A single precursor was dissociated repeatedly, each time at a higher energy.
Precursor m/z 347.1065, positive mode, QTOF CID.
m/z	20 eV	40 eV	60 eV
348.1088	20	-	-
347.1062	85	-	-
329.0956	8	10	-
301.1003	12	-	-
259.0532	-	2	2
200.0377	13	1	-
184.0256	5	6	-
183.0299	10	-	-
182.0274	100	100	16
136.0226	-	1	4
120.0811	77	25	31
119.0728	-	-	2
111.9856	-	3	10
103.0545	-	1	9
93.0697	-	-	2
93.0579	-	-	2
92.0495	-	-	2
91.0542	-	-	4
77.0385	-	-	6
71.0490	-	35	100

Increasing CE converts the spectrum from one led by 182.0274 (C8H8NO2S+) to one led by 71.0490 (C4H7O+).
Determine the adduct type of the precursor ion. [M+H]+. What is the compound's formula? C17H18N2O4S. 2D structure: CC(C(=O)O)c1ccc(NC(=O)c2csc(C3CCCO3)n2)cc1.
